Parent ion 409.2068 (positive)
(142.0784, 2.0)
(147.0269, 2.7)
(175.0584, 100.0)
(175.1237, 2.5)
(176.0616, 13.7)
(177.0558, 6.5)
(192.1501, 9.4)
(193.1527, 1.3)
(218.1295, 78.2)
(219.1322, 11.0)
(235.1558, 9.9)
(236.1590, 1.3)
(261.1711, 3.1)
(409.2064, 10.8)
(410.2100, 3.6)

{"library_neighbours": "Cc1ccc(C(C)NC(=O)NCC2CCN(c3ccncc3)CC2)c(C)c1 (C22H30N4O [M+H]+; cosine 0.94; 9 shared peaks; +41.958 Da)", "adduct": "[M+H]+", "candidate_formulas": "C23H28N4OS (+2.8 ppm), C25H26F2N2O (-4.4 ppm), C18H28F4N4S (+6.0 ppm), C15H27ClF2N8O (+7.5 ppm), C16H33Cl2F3N4 (-9.6 ppm); 104 CHNOPSFCl formulas within 10 ppm", "formula": "C23H28N4OS", "fragments": "261.1711 C14H21N4O+, 235.1558 C12H19N4O+, 218.1295 C12H16N3O+, 192.1501 C11H18N3+, 175.0584 C11H11S+", "smiles": "Cc1c(C(C)NC(=O)NCC2CCN(c3ccncc3)CC2)sc2ccccc12", "instrument": "Bruker timsTOF Pro 2", "collision_energy": "40 eV", "ccs": "189.7"}
